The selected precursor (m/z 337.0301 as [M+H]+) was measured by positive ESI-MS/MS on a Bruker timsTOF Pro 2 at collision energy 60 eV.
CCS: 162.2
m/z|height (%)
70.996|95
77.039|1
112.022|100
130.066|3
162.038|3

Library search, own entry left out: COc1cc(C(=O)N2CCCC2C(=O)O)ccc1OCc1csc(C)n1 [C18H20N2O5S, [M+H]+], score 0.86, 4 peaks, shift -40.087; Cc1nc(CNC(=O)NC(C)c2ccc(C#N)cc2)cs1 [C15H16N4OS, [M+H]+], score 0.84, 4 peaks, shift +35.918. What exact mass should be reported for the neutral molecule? 336.0214. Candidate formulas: C12H11F3N2O2S2 (+4.2 ppm), C10H8N8O2S2 (+4.9 ppm), C7H18ClN4O3PS2 (-5.4 ppm), C12H13ClO9 (-5.9 ppm), C10H11F2N4O3PS (-8.7 ppm); 118 CHNOPSFCl formulas within 10 ppm. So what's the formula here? C12H11F3N2O2S2. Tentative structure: Cc1nc(CNc2ccccc2S(=O)(=O)C(F)(F)F)cs1.
